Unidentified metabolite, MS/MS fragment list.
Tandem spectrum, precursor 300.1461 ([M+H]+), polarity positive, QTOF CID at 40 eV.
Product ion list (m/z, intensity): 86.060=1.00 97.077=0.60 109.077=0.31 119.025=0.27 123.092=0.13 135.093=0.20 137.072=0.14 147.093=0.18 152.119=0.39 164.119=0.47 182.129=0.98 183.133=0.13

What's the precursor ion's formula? C15H18N5O2+. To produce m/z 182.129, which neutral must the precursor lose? C6H2N2O. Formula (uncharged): C15H17N5O2. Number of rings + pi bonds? 10. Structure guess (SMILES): Cc1c(C2OCCC2NC(=O)c2cc(C#N)c[nH]2)cnn1C.
